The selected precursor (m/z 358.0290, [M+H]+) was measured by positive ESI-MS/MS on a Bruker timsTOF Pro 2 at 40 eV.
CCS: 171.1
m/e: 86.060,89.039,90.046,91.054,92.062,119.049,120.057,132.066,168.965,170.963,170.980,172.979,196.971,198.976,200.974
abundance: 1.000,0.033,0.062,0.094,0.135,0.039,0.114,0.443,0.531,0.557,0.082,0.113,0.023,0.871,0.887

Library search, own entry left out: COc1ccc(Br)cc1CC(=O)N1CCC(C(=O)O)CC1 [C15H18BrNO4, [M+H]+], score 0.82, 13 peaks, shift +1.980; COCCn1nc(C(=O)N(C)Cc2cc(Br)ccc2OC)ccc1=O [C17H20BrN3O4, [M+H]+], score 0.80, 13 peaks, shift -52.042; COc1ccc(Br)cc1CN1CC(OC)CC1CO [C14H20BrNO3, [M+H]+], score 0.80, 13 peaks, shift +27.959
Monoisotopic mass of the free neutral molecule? 357.0212
Neutral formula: C14H16BrNO5
Hydrogen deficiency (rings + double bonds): 7
Enter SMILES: COc1ccc(Br)cc1CC(=O)N1CCOCC1C(=O)O
